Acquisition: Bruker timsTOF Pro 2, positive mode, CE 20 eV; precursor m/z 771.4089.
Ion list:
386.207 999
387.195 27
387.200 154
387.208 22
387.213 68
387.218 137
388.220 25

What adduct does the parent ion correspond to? [2M+H]+. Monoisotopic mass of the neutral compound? 385.2002. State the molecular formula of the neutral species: C21H27N3O4. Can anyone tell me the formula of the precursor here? C42H55N6O8+. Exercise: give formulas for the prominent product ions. 386.207 C21H28N3O4+.
